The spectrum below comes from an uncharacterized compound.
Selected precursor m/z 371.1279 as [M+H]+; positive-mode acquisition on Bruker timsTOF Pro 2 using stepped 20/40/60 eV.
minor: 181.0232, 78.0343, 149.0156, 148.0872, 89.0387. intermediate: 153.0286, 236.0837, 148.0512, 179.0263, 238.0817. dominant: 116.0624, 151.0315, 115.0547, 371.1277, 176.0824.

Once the [M+H]+ adduct is accounted for, M = 371.1279 - 1.0073 = 370.1206 Da.
The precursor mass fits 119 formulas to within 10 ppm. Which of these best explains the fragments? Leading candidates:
C15H20FN4O4P 0.0 ppm, 100%
C16H20ClFN4O3 -0.5 ppm, 100%
C14H16F2N6O4 +1.4 ppm, 100%
C19H19ClN4O2 +2.6 ppm, 98%
No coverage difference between C19H19ClN4O2 and C14H16F2N6O4 was observed; formula = C19H19ClN4O2 (+2.6 ppm, RDBE 12).
Going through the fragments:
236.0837 C13H15ClNO+, loss of C6H5N3O
179.0263 C10H8ClO+, loss of C9H12N4O
176.0824 C9H10N3O+, loss of C10H10ClNO
151.0315 C9H8Cl+, loss of C10H12N4O2
148.0512 C7H6N3O+, loss of C12H14ClNO
116.0624 C9H8+, loss of C10H12ClN4O2
115.0547 C9H7+, loss of C10H13ClN4O2
78.0343 C5H4N+, loss of C14H16ClN3O2
Structural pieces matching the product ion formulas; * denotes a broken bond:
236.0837 *CCCNC(=O)C1(c2cccc(Cl)c2)CC1
179.0263 *C(=O)C1(c2cccc(Cl)c2)CC1
176.0824 *CCCn1nc2ccccn2c1=O
151.0315 *C1(c2cccc(Cl)c2)CC1
The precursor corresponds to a C19H19ClN4O2 species with structure O=C(NCCCn1nc2ccccn2c1=O)C1(c2cccc(Cl)c2)CC1.
